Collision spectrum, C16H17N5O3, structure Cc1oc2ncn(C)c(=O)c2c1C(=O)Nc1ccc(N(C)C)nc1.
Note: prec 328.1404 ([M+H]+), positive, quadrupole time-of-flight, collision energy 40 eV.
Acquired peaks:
Mass | relative abundance (%)
94.0655 | 3
123.0792 | 7
138.1024 | 2
150.0188 | 9
191.0456 | 100
285.1000 | 4
310.1305 | 31
313.1179 | 3
